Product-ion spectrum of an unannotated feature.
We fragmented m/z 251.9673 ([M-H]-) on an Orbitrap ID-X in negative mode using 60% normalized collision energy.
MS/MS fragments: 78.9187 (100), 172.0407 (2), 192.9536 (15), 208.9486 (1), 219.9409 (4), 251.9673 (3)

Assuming [M-H]-, what neutral mass results? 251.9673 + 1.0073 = 252.9746 Da.
The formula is C10H8BrNO2 (+2.9 ppm, RDBE 7).
The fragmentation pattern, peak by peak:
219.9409 C9H3BrNO-, loss of methanol (CH4O)
192.9536 C8H4BrN-, loss of C2H3O2
78.9187 Br-, loss of C10H7NO2; bromide
Cleaved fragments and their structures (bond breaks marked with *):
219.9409 *C(=O)c1c[nH]c2ccc(Br)cc12
192.9536 *c1c[nH]c2ccc(Br)cc12
Everything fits Methyl 5-bromo-1H-indole-3-carboxylate, C10H8BrNO2, SMILES COC(=O)c1c[nH]c2ccc(Br)cc12.
Is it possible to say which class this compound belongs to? Organoheterocyclic compounds / Indoles and derivatives
